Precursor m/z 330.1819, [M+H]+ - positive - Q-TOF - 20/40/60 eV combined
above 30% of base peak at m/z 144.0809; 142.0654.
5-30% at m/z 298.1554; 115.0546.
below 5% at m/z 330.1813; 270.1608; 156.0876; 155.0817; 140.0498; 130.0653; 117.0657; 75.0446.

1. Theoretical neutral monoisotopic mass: 329.1739
2. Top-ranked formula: C18H23N3O3
3. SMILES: n1cc(CN2CCN(C(=O)C(OC)OC)CC2)cc2ccccc12
